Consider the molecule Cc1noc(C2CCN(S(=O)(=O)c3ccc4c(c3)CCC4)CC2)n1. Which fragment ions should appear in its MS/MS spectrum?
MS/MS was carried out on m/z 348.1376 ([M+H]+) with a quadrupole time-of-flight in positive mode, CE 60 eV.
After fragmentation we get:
80.0498	8	C5H6N+
82.0655	16	C5H8N+
91.0546	57	C7H7+
115.0547	100	C9H7+
117.0705	53	C9H9+
145.0763	3
CCS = 180.2
